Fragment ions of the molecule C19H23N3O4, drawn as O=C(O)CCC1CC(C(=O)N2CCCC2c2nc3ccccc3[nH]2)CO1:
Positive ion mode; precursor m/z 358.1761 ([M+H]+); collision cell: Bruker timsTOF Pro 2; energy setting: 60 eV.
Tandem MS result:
peak 70.0656 / 16 "C4H8N+"
peak 71.0497 / 2 "C4H7O+"
peak 77.0395 / 7 "C6H5+"
peak 79.0548 / 8 "C6H7+"
peak 81.0337 / 15 "C5H5O+"
peak 92.0500 / 10 "C6H6N+"
peak 97.0652 / 2 "C6H9O+"
peak 107.0496 / 3 "C7H7O+"
peak 117.0457 / 2 "C7H5N2+"
peak 119.0613 / 72 "C7H7N2+"
peak 125.0605 / 2 "C7H9O2+"
peak 131.0605 / 5 "C8H7N2+"
peak 132.0694 / 8 "C8H8N2+"
peak 145.0403 / 7
peak 156.0691 / 93 "C10H8N2+"
peak 158.0852 / 5 "C10H10N2+"
peak 159.0922 / 4 "C10H11N2+"
peak 169.0769 / 23 "C11H9N2+"
peak 171.0924 / 100 "C11H11N2+"
peak 173.0706 / 2
CCS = 179.3
